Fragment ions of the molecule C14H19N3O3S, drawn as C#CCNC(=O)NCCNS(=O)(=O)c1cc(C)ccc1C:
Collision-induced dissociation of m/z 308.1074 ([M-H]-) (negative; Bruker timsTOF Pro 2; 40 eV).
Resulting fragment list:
- 227.0862/1.00 C10H15N2O2S-
- 169.0327/0.47 C8H9O2S-
- 184.0440/0.20 C8H10NO2S-
- 123.0224/0.15 C2H7N2O2S-
- 91.9817/0.14 CH2NO2S-
- 163.1242/0.10
- 64.9707/0.09 HO2S-
- 63.9624/0.05 O2S-
CCS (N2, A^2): 172.7
